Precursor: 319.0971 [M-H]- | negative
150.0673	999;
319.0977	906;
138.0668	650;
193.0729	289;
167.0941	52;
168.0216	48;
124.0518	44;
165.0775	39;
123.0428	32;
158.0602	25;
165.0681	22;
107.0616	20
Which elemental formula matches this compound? C15H17ClN4O2
Elemental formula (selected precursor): C15H16ClN4O2-
Major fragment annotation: 193.0729 C8H9N4O2-, 150.0673 C7H8N3O-, 138.0668 C6H8N3O-
Enter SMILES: Cc1ccc(C(=O)N2CCC(c3nc(=O)[nH][nH]3)CC2)c(Cl)c1
Instrument: Bruker timsTOF Pro 2
Collision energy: 40 eV
CCS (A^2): 183.1
